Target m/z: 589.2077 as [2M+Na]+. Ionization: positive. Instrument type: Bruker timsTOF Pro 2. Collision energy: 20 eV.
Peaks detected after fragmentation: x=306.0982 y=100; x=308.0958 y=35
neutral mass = 283.1088
formula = C13H18ClN3O2
